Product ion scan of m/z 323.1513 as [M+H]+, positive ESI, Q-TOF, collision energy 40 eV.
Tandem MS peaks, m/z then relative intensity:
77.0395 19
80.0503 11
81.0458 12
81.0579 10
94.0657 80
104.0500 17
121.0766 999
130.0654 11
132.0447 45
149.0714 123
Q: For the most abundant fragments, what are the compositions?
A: 149.0714 C8H9N2O+; 132.0447 C8H6NO+; 121.0766 C7H9N2+; 94.0657 C6H8N+
Q: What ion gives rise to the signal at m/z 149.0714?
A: C8H9N2O+
Q: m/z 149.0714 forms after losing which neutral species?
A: C10H10N2O
Q: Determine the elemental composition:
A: C18H18N4O2
Q: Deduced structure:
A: N#Cc1ccc(OC2CN(C(=O)C3CCCc4cn[nH]c43)C2)cc1
